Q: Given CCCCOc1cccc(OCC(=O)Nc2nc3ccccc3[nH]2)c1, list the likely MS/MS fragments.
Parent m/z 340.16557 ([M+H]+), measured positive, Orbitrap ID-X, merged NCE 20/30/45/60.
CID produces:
95.04881	21
111.04371	36
118.05224	30
119.06008	67
121.02801	393
123.04369	66
133.06316	316
134.07089	349
146.07095	811
160.05029	90
161.07083	147
163.07526	218
174.06587	44
175.07371	25
340.16502	999
